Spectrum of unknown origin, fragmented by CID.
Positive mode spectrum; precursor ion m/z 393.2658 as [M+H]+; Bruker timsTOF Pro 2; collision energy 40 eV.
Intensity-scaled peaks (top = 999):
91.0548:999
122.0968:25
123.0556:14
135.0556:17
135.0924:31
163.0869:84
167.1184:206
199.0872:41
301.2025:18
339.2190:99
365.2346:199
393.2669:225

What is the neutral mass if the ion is [M+H]+? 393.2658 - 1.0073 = 392.2585 Da.
How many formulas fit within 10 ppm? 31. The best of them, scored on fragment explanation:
C21H33FN4O2 -0.6 ppm, 80%
C22H37N2O2P -1.9 ppm, 79%
C24H32N4O +2.3 ppm, 100%
C14H30F2N10O +3.3 ppm, 92%
C21H36N4OS -6.3 ppm, 80%
Formula C24H32N4O matches the most product ion signal (+2.3 ppm, 11 rings plus double bonds).
Fragments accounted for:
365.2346 C22H29N4O+, loss of ethylene (C2H4)
339.2190 C20H27N4O+, loss of C4H6
167.1184 C9H15N2O+, loss of C15H18N2
163.0869 C9H11N2O+, loss of C15H22N2
91.0548 C7H7+, loss of C17H26N4O; benzyl/tropylium
Record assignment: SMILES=Cn1ncc(C2CCC2)c1C(=O)N1CCC2(CCN(Cc3ccccc3)CC2)C1; formula=C24H32N4O
